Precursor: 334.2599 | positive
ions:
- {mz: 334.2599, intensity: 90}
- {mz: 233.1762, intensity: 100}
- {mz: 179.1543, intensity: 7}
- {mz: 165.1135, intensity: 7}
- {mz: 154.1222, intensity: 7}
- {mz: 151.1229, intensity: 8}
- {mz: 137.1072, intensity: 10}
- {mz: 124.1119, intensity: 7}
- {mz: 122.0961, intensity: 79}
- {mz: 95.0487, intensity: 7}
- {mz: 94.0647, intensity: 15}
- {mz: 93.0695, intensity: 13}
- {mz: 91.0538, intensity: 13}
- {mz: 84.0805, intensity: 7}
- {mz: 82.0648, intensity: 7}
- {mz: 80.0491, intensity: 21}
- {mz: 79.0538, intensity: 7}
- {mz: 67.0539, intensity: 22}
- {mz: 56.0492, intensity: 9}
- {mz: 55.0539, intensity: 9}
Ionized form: [M+H]+
Which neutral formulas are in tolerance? C18H39NS2 (+0.7 ppm), C18H31N5O (-0.7 ppm), C17H35NO5 (+3.3 ppm), C15H32FN5O2 (-4.1 ppm)
MolecularFormula: C18H31N5O
Molecular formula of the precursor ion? C18H32N5O+
Determine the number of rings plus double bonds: 6
Detected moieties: secondary amine, tertiary amine, piperidine
Structure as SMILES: c1c(CN2CCC(NC3CCOCC3)CC2)nnn1C1CCCC1
Record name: 1-[(1-cyclopentyl-1H-1,2,3-triazol-4-yl)methyl]-N-(oxan-4-yl)piperidin-4-amine
Which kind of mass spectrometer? Orbitrap ID-X
Collision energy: stepped or merged NCE 20/30/60
